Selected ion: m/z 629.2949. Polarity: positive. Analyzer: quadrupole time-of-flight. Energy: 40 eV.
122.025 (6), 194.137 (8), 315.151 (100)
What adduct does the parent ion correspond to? [2M+H]+
State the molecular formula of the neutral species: C18H19FN2O2
